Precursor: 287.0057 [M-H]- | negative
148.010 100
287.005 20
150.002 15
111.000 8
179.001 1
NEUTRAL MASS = 288.0124
CANDIDATE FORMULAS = C14H9ClN2OS (+2.0 ppm), C12H14ClO2PS (-3.8 ppm), C16H10Cl2O (+7.3 ppm), C9H15ClFO3PS (-7.7 ppm), C7H5F5N4OS (+8.9 ppm); 60 CHNOPSFCl formulas within 10 ppm
FORMULA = C14H9ClN2OS
FRAGMENTS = 148.010 C7H4N2S-, 111.000 C6H4Cl-
SMILES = O=C(Nc1nc2ccccc2s1)c1ccc(Cl)cc1
INSTRUMENT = Bruker timsTOF Pro 2
COLLISION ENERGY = 40 eV
CCS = 162.2
